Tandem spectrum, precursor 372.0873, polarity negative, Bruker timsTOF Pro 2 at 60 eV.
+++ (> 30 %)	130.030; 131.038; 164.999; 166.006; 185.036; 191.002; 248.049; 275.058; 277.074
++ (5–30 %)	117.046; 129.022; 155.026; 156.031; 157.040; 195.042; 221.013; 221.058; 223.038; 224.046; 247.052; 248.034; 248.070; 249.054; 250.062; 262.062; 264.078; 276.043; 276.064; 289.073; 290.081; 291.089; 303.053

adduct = [M-H]-
precursor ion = C17H15ClN5O3-
fragments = 291.089 C16H11N4O2-; 277.074 C15H9N4O2-; 275.058 C15H7N4O2-; 224.046 C12H6N3O2-; 191.002 C9H4ClN2O-; 185.036 C10H5N2O2-; 155.026 C9H3N2O-; 130.030 C8H4NO-
formula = C17H16ClN5O3
rdbe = 12
groups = amide, lactam, benzene ring, pyrazole, aryl chloride
smiles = Cn1ncc2c1CCN(C(=O)c1cc3c(cc1Cl)NC(=O)C3)C2C(N)=O
